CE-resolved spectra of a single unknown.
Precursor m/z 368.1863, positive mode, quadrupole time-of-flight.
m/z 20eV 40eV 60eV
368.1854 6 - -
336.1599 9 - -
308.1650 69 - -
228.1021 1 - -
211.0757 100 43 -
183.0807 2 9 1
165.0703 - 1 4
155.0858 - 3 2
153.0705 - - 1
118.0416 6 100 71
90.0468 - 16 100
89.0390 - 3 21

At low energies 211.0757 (C14H11O2+) dominates the spectrum; 90.0468 (C7H6+) does so at high energies.
1. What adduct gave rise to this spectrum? [M+H]+
2. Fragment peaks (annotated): 308.1650 C20H22NO2+; 211.0757 C14H11O2+; 118.0416 C8H6O+; 90.0468 C7H6+; 89.0390 C7H5+
3. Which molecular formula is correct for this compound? C22H25NO4
4. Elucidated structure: COC(=O)C1(NC(=O)c2ccc(COc3ccccc3)cc2)CCCCC1
